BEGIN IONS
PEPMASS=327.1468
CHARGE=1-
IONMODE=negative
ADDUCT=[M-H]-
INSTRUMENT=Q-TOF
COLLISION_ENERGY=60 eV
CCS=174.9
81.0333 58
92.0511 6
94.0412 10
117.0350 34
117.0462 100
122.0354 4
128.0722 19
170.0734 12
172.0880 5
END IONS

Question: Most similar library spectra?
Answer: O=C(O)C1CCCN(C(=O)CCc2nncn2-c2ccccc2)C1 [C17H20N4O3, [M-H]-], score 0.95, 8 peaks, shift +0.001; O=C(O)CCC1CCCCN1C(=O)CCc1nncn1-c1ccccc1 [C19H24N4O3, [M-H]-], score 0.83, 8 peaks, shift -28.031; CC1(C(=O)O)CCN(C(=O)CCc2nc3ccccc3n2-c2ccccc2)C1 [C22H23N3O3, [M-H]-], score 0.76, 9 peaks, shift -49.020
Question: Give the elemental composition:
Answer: C17H20N4O3
Question: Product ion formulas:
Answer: 170.0734 C10H8N3-; 128.0722 C6H10NO2-; 94.0412 C4H4N3-; 92.0511 C6H6N-; 81.0333 C5H5O-
Question: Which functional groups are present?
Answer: carboxylic acid, amide, benzene ring, pyrrolidine
Question: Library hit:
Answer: 3-methyl-1-[3-(4-phenyl-4H-1,2,4-triazol-3-yl)propanoyl]pyrrolidine-3-carboxylic acid
Question: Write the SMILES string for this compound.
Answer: CC1(C(=O)O)CCN(C(=O)CCc2nncn2-c2ccccc2)C1
